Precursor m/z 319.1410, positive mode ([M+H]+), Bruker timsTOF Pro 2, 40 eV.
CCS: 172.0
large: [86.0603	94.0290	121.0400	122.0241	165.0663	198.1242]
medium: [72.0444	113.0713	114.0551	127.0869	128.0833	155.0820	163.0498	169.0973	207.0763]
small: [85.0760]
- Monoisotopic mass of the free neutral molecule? 318.1328
- Can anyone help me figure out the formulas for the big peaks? 198.1242 C9H16N3O2+, 94.0290 C5H4NO+, 86.0603 C4H8NO+
- Suggest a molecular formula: C15H18N4O4
- Connectivity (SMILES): CC(C)c1nnc(C2CN(C(=O)c3ncccc3O)CCO2)o1
